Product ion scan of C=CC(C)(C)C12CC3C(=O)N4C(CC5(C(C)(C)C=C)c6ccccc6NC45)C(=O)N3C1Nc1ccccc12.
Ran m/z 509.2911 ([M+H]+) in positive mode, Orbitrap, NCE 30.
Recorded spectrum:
moderate (5–30 %)	144.0809 [C10H10N+],242.0928 [C13H12N3O2+],254.0927 [C14H12N3O2+],271.1234,373.1663 [C22H21N4O2+],385.1663
major (> 30 %)	130.0652 [C9H8N+],198.1279 [C14H16N+]
